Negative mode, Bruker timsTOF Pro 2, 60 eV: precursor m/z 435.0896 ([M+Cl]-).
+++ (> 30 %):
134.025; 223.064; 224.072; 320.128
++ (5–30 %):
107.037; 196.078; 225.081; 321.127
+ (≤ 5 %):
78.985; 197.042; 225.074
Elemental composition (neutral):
C19H20N4O4S
SMILES:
c1(OCCn2cncn2)cccc(NC(=O)c2ccc(CS(C)(=O)=O)cc2)c1
Known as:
4-(methanesulfonylmethyl)-N-{3-[2-(1H-1,2,4-triazol-1-yl)ethoxy]phenyl}benzamide
